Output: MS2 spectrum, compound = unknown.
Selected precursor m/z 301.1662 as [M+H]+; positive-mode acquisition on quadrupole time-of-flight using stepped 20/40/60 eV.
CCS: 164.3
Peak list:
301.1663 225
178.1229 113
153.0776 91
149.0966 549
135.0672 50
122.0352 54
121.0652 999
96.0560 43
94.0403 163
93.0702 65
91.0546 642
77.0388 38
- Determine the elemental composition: C16H20N4O2
- SMILES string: COc1ccccc1CC(C)N(C)C(=O)c1nccnc1N
